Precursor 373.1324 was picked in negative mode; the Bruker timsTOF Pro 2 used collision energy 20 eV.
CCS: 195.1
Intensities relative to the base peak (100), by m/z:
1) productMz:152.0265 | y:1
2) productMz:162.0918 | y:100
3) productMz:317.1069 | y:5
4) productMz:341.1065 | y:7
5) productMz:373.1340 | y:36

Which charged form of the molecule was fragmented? [M-H]-
Which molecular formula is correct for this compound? C20H23ClN2O3
Which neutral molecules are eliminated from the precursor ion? CH4O (methanol) to 341.1065
Which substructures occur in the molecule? amide; methoxy; benzene ring; aryl chloride
Q: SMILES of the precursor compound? COC(CNC(=O)C(NC(=O)CC)c1ccccc1)c1ccc(Cl)cc1
Name: N-({[2-(4-chlorophenyl)-2-methoxyethyl]carbamoyl}(phenyl)methyl)propanamide
